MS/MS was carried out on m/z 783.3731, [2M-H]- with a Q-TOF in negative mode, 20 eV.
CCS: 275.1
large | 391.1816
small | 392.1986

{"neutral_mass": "392.1882", "formula": "C19H28N4O3S"}
